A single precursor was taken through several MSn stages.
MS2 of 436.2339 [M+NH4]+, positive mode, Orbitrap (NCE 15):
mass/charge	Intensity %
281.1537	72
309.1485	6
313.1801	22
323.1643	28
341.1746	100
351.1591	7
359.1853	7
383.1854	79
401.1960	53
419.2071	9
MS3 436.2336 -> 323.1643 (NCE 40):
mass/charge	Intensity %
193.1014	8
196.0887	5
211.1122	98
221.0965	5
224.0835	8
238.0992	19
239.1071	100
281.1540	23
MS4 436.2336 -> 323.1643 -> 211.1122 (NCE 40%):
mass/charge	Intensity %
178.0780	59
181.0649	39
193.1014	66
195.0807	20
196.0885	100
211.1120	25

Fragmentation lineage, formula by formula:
C23H34NO7+ -(C2H11NO4)-> C21H23O3+ -(C6H8O2)-> C15H15O+
{"formula": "C23H30O7", "class": "Diterpenoids", "smiles": "COC(=O)C1(C)CCC(=O)C2(C)c3c(O)cc(C(C)C)cc3C(O)C(OC(C)=O)C12"}
